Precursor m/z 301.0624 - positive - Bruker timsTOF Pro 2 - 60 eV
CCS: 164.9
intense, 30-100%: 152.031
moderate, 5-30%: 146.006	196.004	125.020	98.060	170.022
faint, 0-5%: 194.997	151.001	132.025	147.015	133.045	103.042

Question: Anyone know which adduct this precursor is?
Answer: [M+H]+
Question: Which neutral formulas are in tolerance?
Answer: C8H14F5O4P (+0.5 ppm), C10H12F4N2O2S (-1.5 ppm), C13H11F3N2OS (+2.3 ppm), C13H9ClN6O (+8.3 ppm), C10H15F3N2OS2 (-8.9 ppm); 68 CHNOPSFCl formulas within 10 ppm
Question: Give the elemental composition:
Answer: C13H11F3N2OS
Question: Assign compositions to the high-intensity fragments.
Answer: 170.022 C8H3F3N+, 146.006 C8H4NS+, 103.042 C7H5N+, 98.060 C5H8NO+
Question: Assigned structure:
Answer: O=C(CSc1ccc(C#N)c(C(F)(F)F)c1)NCC=C
